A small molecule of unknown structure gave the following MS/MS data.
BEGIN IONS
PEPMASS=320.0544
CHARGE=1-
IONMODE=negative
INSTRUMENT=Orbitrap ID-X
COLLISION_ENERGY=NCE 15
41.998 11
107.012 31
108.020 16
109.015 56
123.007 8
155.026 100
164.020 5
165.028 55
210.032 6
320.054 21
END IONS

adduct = [M-H]-
neutral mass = 321.0629
precursor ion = C13H11ClN5O3-
fragments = 165.028 C5H3N5O2-, 164.020 C5H2N5O2-, 155.026 C8H8ClO-, 109.015 C3HN4O-
formula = C13H12ClN5O3
rdbe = 10
groups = aniline nitrogen, benzene ring, aryl chloride
smiles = Cc1cc(OCc2nc(-c3nonc3N)no2)cc(C)c1Cl
